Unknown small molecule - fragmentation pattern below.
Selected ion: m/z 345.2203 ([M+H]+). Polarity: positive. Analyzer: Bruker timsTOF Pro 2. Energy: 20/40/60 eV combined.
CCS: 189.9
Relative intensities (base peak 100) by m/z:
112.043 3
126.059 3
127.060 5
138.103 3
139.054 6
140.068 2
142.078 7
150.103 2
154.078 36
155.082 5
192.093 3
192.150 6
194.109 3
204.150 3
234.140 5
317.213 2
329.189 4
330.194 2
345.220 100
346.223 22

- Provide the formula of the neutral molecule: C18H25FN6
- Report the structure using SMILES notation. CCc1ncnc(N2CC(c3nc(C(C)C)n[nH]3)C(C3CC3)C2)c1F
